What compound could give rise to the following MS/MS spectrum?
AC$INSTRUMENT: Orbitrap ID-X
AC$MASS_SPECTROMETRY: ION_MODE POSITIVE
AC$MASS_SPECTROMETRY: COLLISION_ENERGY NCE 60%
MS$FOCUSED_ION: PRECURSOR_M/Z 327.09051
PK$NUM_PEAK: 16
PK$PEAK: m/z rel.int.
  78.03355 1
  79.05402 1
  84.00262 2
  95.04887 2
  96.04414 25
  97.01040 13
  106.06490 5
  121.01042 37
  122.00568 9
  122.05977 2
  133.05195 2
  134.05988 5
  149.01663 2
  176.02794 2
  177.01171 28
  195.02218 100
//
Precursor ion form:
[M+H]+
Empirical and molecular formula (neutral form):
C16H14N4O2S
Which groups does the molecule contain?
amide; pyridine; thiophene; pyrazole
SMILES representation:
O=C(c1cc(-c2cccs2)[nH]n1)N1CC(Oc2cccnc2)C1
